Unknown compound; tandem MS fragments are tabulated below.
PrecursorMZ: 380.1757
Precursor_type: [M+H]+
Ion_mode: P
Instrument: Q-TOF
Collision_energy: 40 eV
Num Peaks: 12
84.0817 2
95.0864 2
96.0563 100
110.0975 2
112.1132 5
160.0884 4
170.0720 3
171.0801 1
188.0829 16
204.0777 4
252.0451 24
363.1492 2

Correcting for [M+H]+, the parent compound comes out at 380.1757 - 1.0073 = 379.1684 Da.
Mass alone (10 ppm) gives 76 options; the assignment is C17H25N5O3S, error +1.6 ppm, RDBE 8.
Product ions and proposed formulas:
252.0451 C10H10N3O3S+, loss of C7H16N2
188.0829 C10H10N3O+, loss of C7H16N2O2S
160.0884 C9H10N3+, loss of C8H16N2O3S
112.1132 C7H14N+, loss of C10H12N4O3S
96.0563 C4H6N3+, loss of C13H20N2O3S
Substructures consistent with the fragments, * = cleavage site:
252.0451 *S(=O)(=O)c1ccc(OCc2ncnn2C)cc1
188.0829 *c1ccc(OCc2ncnn2C)cc1
96.0563 *Cc1ncnn1C
We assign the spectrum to 1-(1-{4-[(1-methyl-1H-1,2,4-triazol-5-yl)methoxy]benzenesulfonyl}piperidin-2-yl)ethan-1-amine, formula C17H25N5O3S, SMILES CC(N)C1CCCCN1S(=O)(=O)c1ccc(OCc2ncnn2C)cc1.
